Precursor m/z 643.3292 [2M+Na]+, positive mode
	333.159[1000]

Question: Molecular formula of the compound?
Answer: C16H23FN2O3
Question: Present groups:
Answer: alcohol, methoxy, urea, benzene ring, piperidine, aryl fluoride
Question: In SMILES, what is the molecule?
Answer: O(C)c1cccc(F)c1C(C)NC(=O)N1CCC(CO)CC1
Question: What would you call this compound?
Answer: N-[1-(2-fluoro-6-methoxyphenyl)ethyl]-4-(hydroxymethyl)piperidine-1-carboxamide
Question: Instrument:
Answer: Bruker timsTOF Pro 2
Question: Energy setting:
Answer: 60 eV
Question: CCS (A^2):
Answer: 249.7
